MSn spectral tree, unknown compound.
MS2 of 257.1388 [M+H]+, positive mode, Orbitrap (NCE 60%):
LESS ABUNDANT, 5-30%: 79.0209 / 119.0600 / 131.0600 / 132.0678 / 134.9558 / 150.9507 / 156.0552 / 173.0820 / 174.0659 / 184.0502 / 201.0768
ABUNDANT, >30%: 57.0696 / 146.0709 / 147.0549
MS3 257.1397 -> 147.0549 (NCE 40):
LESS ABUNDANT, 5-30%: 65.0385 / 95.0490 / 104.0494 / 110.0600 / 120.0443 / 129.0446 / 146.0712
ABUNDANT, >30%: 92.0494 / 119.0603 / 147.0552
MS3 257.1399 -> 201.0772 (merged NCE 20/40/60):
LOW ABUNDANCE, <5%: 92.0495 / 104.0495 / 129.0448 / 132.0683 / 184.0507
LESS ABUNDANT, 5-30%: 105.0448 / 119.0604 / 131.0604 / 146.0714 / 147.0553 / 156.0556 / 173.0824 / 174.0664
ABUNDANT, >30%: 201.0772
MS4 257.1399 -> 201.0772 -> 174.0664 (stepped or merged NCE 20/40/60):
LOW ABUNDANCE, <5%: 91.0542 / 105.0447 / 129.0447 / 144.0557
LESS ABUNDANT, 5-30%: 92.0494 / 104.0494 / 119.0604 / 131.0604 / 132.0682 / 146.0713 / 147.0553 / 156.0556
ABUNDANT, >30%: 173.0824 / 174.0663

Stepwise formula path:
C14H17N4O+ -(C4H8)-> C10H9N4O+ -(CHN)-> C9H8N3O+
Formula	C14H16N4O
Smiles	CC(C)(C)n1cc(-c2cccc3[nH]c(=O)[nH]c23)cn1
